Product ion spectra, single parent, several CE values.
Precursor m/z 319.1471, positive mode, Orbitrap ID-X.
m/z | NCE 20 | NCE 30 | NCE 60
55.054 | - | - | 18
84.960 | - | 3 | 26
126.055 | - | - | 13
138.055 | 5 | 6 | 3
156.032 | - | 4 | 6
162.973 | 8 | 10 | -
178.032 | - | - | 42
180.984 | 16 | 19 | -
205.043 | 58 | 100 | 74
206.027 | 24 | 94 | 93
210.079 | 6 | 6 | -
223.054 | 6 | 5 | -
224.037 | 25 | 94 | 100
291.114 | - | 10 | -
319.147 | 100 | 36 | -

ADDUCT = [M+H]+
FORMULA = C17H22N2O2S
NAME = N-CYCLOHEPTYL-2,5-DIMETHYL-4-OXO-4H,5H-THIENO[3,2-C]PYRIDINE-3-CARBOXAMIDE
SMILES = Cc1sc2ccn(C)c(=O)c2c1C(=O)NC1CCCCCC1
